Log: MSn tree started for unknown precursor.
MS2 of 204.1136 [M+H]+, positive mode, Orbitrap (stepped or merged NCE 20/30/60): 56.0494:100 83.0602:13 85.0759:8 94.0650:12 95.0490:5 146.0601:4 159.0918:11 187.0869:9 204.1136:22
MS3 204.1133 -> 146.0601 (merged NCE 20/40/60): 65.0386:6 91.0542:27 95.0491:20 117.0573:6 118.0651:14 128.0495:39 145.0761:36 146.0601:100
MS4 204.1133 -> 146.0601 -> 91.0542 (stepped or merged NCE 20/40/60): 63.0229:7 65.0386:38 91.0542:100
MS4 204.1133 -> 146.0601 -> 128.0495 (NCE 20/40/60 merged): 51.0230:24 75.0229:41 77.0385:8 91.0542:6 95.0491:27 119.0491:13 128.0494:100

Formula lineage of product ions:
C11H14N3O+ -(C2H6N2)-> C9H8NO+ -(C2HNO)-> C7H7+
C11H14N3O+ -(C2H6N2)-> C9H8NO+ -(H2O)-> C9H6N+
Give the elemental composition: C11H13N3O
What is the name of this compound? 4-Aminoantipyrine
Proposed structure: c1(-n2c(=O)c(N)c(C)n2C)ccccc1
